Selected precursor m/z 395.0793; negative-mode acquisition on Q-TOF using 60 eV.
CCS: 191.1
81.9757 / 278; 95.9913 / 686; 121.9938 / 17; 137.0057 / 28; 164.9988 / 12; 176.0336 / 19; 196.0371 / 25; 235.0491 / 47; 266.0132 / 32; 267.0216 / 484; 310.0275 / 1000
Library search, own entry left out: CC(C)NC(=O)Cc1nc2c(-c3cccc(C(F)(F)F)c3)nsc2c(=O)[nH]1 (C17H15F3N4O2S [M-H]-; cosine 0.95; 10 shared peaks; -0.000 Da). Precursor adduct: [M-H]-. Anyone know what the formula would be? C17H15F3N4O2S. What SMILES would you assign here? CCCNC(=O)Cc1nc2c(-c3cccc(C(F)(F)F)c3)nsc2c(=O)[nH]1.
